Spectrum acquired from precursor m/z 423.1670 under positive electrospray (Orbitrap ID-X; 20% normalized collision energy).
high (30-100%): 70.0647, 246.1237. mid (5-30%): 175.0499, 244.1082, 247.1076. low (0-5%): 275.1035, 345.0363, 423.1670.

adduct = [M+H]+
neutral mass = 422.1590
formula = C22H22N4O5
smiles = COc1ccc(-c2noc(C3CCCN3C(=O)Nc3ccc4c(c3)OCCO4)n2)cc1
